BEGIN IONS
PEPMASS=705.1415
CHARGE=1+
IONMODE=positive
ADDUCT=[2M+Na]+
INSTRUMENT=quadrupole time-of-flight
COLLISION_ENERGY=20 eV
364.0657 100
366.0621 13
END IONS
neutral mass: 341.0756
formula: C15H19NO4S2
